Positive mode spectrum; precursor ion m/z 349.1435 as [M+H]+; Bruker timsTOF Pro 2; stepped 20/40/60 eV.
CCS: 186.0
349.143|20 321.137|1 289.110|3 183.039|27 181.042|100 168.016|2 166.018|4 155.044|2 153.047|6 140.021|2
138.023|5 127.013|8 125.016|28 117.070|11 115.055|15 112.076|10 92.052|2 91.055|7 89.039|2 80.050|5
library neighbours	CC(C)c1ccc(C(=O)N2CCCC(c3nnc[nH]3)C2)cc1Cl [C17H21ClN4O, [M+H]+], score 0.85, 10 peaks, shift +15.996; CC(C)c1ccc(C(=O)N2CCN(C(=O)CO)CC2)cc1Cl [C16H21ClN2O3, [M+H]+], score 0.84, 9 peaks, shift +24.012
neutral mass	348.1353
candidate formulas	C17H21ClN4O2 (+2.6 ppm), C12H19ClF2N8 (-7.8 ppm), C11H20N6O7 (-9.0 ppm); 82 CHNOPSFCl formulas within 10 ppm
formula	C17H21ClN4O2
diagnostic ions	125.016 = chlorobenzyl, 91.055 = benzyl/tropylium
smiles	COC1CN(C(=O)c2ccc(C(C)C)c(Cl)c2)CC1c1c[nH]nn1
name	4-[(3S,4S)-1-[3-chloro-4-(propan-2-yl)benzoyl]-4-methoxypyrrolidin-3-yl]-1H-1,2,3-triazole
